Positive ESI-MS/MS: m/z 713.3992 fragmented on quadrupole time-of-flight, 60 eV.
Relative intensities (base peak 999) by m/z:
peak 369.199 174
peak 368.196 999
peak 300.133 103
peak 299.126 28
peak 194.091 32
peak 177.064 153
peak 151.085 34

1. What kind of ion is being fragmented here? [2M+Na]+
2. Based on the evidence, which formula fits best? C19H27N3O3
3. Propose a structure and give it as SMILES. c1cccc(CNC(=O)NC2C(=O)NCCC2C)c1OC1CCCC1
4. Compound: 1-{[2-(cyclopentyloxy)phenyl]methyl}-3-(4-methyl-2-oxopiperidin-3-yl)urea
